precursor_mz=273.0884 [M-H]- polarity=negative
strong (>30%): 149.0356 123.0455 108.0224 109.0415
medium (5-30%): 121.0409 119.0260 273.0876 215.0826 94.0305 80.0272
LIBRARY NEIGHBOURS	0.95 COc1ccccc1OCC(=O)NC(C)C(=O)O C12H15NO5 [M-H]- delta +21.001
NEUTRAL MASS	274.0954
FORMULA	C14H14N2O4
FRAGMENTS	149.0356 C7H5N2O2-, 123.0455 C7H7O2-, 121.0409 C6H5N2O-, 109.0415 C5H5N2O-, 108.0224 C6H4O2-
NAME	N-(2-hydroxypyridin-3-yl)-2-(3-methoxyphenoxy)acetamide
SMILES	COc1cccc(OCC(=O)Nc2cccnc2O)c1
INSTRUMENT	Bruker timsTOF Pro 2
COLLISION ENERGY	20/40/60 eV combined
CCS	160.9
